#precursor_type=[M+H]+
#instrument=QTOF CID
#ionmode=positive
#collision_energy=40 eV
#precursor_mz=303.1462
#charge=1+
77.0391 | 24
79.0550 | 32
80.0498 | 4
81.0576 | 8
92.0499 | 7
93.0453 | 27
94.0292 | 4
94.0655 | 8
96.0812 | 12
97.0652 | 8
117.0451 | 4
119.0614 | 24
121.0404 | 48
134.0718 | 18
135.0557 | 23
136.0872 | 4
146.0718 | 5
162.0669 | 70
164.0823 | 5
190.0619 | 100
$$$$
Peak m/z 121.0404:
C6H5N2O+
Loss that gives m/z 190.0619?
C6H11NO
What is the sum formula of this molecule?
C15H18N4O3
Substructures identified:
alcohol, urea, piperidine, pyrrolidine, furan, pyrazole
Structure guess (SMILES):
Cn1cc(NC(=O)N2CC3C(CO)C3C2)c(-c2ccco2)n1
